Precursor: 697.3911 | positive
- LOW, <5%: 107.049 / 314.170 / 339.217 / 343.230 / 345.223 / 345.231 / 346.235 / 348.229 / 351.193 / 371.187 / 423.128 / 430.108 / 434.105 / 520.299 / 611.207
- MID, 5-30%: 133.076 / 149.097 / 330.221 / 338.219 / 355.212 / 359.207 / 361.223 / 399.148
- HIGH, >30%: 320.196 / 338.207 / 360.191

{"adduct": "[2M+Na]+", "formula": "C17H27N3O4", "precursor_ion": "C34H54N6NaO8+", "name": "rac-N-[(1R,2R)-2-hydroxy-4-[(1H-pyrazol-1-yl)methyl]cyclopentyl]-4-(methoxymethyl)oxane-4-carboxamide", "smiles": "C1(Cn2cccn2)CC(O)C(NC(=O)C2(COC)CCOCC2)C1", "instrument": "Bruker timsTOF Pro 2", "collision_energy": "stepped 20/40/60 eV", "ccs": "253.3"}
